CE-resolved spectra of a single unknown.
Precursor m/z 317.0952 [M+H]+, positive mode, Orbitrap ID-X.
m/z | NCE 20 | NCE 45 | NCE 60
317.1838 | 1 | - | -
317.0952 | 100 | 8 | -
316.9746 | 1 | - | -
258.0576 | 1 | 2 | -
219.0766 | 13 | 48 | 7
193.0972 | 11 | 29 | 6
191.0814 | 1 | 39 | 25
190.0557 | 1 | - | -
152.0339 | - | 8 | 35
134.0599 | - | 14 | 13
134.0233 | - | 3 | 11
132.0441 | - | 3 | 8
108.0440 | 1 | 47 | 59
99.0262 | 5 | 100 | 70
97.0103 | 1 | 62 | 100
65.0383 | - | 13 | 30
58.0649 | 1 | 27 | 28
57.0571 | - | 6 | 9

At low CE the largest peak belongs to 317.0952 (C16H17N2O3S+); by high CE, 97.0103 (C5H5S+) is largest.
{"fragments": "219.0766 C11H11N2O3+; 193.0972 C10H13N2O2+; 191.0814 C10H11N2O2+; 134.0599 C8H8NO+; 134.0233 C7H4NO2+; 108.0440 C6H6NO+; 99.0262 C5H7S+; 97.0103 C5H5S+", "formula": "C16H16N2O3S", "smiles": "CN1CCOc2ccc(NC(=O)Cc3cccs3)cc2C1=O"}
